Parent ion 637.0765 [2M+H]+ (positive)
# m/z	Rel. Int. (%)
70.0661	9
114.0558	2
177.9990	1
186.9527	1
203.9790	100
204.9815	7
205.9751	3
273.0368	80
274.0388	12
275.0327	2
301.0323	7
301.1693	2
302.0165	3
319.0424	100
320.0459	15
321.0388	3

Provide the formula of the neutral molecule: C11H14N2O5S2. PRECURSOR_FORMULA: C22H29N4O10S4+. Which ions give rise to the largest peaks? 203.9790 C6H6NO3S2+; 70.0661 C4H8N+. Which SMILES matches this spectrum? Cc1sc(C(=O)N2CCCC2C(=O)O)cc1S(N)(=O)=O. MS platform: Bruker timsTOF Pro 2. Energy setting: 40 eV. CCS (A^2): 230.8.
